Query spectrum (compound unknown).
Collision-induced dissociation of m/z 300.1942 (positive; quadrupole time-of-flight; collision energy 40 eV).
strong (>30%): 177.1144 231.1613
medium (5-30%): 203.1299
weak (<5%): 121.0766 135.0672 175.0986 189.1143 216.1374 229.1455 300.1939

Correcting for [M+H]+, the parent compound comes out at 300.1942 - 1.0073 = 299.1869 Da.
15 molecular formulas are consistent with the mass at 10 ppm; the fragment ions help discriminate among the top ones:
C12H22FN7O -0.2 ppm, 92%
C15H21N7 +3.6 ppm, 100%
C10H27FN5O2P -5.7 ppm, 34%
C12H25N7S -7.7 ppm, 63%
C15H21N7 explains the most fragment signal, so it is taken as the formula (+3.6 ppm, 9 rings plus double bonds).
Annotated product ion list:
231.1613 C13H19N4+, loss of C2H3N3
203.1299 C11H15N4+, loss of C4H7N3
177.1144 C9H13N4+, loss of C6H9N3
Assign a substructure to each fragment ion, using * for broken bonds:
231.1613 *C1CCN(c2cc(N3CCCC3)ncn2)CC1
Taken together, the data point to c1nc(N2CCCC2)cc(N2CCC(n3cncn3)CC2)n1 (C15H21N7).
